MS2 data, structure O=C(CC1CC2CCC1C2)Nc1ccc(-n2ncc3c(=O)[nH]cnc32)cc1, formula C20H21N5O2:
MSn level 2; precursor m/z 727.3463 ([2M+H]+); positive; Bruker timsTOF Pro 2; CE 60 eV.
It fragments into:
strong (>30%): 364.177 [C20H22N5O2+]
medium (5-30%): 228.088 [C11H10N5O+]
weak (<5%): 95.086 [C7H11+] 201.078 270.100 [C13H12N5O2+] 337.165
CCS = 276.9
